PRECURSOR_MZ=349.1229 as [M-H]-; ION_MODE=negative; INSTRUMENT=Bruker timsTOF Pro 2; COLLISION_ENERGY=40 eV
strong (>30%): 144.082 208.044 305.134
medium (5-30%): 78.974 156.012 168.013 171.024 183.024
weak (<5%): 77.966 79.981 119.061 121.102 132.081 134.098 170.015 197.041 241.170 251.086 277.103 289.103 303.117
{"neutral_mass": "350.1300", "precursor_ion": "C17H21N2O4S-", "fragments": "305.134 C16H21N2O2S-, 208.044 C10H10NO2S-, 156.012 C6H6NO2S-, 144.082 C10H10N-, 78.974 HNO2S-", "formula": "C17H22N2O4S", "smiles": "NS(=O)(=O)c1ccc(N2CCCC3(CC=CCC3)C2)c(C(=O)O)c1"}
